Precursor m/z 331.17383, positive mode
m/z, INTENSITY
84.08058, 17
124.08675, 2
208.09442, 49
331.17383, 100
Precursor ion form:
[M+H]+
Monoisotopic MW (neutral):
330.1667
MolecularFormula:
C15H21F3N4O
Connectivity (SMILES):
Cc1cnc(N(C)C2CCCN(C(=O)CCC(F)(F)F)C2)nc1
Which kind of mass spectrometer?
Orbitrap ID-X
Collision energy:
NCE 20
